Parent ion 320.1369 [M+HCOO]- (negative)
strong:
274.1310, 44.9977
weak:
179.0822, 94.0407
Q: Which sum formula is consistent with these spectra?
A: C13H17N5O2
Q: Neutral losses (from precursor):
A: CH2O2 (formic acid from the adduct) to 274.1310
Q: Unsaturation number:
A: 8
Q: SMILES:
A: C1C(c2nc(C)no2)CC(CNc2cnccn2)C1O
Q: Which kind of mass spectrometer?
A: Orbitrap ID-X
Q: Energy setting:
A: NCE 20%
